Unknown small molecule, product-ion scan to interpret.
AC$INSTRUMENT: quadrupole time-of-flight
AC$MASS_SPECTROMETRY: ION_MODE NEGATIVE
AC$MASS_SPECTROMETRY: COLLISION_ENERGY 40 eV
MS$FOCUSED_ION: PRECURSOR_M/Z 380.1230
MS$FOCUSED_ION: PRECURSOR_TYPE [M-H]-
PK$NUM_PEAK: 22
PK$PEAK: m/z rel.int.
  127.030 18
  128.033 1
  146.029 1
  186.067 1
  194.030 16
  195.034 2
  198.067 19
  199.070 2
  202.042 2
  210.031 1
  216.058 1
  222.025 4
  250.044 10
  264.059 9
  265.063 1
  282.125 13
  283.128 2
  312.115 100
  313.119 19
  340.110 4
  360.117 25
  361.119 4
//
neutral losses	FH (hydrogen fluoride) to 360.117
formula	C18H18F3N3O3
groups	amide; benzene ring; furan; imidazole; trifluoromethyl
smiles	CCN(Cc1occc1C)C(=O)c1ccc2[nH]c(=O)n(CC(F)(F)F)c2c1
